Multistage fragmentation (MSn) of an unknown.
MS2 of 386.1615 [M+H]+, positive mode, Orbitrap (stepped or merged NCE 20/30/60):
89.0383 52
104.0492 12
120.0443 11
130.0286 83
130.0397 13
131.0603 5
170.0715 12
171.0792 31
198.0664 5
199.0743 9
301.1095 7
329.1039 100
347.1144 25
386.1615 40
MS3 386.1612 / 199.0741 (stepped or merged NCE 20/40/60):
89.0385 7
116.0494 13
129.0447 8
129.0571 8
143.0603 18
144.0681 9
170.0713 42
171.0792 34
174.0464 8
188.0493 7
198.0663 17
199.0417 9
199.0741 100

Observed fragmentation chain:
C22H20N5O2+, minus C11H11N2O gives C11H9N3O+
Formula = C22H19N5O2
Smiles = Cc1ccc(C(=O)NC2CC2)cc1-n1ncc(C(=O)c2cccc(C#N)c2)c1N
Name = Acumapimod
